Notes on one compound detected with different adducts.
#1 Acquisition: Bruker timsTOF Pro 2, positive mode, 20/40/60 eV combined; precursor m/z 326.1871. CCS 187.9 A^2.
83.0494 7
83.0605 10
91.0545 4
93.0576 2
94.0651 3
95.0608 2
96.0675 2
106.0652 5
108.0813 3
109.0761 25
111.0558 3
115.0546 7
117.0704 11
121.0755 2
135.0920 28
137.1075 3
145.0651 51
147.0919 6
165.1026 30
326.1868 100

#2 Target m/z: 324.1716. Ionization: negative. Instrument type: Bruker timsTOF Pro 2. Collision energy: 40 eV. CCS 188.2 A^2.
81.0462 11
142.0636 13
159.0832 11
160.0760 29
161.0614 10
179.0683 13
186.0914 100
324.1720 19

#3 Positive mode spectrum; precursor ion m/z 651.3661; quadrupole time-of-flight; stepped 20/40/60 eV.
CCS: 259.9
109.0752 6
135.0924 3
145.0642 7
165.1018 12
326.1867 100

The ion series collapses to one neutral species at 325.1798 from 326.1871 as [M+H]+; 325.1789 from 324.1716 as [M-H]-; 325.1794 from 651.3661 as [2M+H]+.
Predicted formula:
C19H23N3O2
Top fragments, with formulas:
from the [M-H]- precursor, 186.0914 C12H12NO-; 179.0683 C8H9N3O2-; 161.0614 C10H9O2-; 160.0760 C10H10NO-; 81.0462 C4H5N2-
Compound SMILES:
c12cc(C(=O)NC3CCOC(c4cncn4C)C3)ccc1CCC2
